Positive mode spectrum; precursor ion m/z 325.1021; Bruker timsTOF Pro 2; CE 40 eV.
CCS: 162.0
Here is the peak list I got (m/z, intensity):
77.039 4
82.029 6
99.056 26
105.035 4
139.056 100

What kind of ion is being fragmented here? [M+H]+. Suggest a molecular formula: C15H17FN2O3S. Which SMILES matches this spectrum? COc1ccc(CSC(C)C(=O)Nc2cc(C)no2)cc1F.
